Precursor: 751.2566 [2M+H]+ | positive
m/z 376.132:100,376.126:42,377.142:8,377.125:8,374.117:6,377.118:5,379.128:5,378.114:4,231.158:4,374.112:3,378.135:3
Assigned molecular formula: C18H21N3O4S. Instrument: Bruker timsTOF Pro 2. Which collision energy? 20 eV.
